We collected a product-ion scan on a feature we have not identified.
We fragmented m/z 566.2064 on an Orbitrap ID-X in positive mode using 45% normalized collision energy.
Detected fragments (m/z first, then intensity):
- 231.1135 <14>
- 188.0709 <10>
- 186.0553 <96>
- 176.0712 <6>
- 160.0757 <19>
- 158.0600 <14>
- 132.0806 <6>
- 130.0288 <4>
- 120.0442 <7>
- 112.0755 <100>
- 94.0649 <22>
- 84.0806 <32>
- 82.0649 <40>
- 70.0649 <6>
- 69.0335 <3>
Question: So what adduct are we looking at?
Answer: [M+H]+
Question: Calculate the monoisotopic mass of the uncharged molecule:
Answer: 565.1993
Question: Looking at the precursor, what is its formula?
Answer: C31H29ClN7O2+
Question: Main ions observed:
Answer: 186.0553 C11H8NO2+, 112.0755 C6H10NO+, 94.0649 C6H8N+, 84.0806 C5H10N+, 82.0649 C5H8N+
Question: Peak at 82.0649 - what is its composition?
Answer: C5H8N+
Question: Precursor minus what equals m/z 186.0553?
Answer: C20H21ClN6
Question: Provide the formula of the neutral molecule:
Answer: C31H28ClN7O2
Question: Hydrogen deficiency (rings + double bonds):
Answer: 21
Question: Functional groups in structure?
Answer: amide; tertiary amine; aniline nitrogen; benzene ring; indole; pyrimidine; aryl chloride
Question: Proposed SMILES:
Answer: c1(C(=O)Nc2cccc(Nc3ncc(Cl)c(-c4c[nH]c5ccccc45)n3)c2)cccc(NC(=O)C=CCN(C)C)c1
Question: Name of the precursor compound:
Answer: THZ2
